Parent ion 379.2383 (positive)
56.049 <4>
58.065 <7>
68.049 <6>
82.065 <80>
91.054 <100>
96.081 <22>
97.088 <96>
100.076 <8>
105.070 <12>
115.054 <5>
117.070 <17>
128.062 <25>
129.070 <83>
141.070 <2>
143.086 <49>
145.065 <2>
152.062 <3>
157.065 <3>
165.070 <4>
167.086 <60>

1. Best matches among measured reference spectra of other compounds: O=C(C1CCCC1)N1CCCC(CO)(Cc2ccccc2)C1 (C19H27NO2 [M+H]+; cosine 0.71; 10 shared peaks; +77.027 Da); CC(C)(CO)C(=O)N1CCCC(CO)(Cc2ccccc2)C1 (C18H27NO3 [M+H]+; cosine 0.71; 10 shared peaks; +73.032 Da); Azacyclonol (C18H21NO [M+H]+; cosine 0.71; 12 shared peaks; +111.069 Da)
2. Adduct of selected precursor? [M+H]+
3. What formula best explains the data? C24H30N2O2
4. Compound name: doxapram
5. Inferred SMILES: C1(c2ccccc2)(c2ccccc2)C(=O)N(CC)CC1CCN1CCOCC1
6. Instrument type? Orbitrap ID-X
7. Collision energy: NCE 60
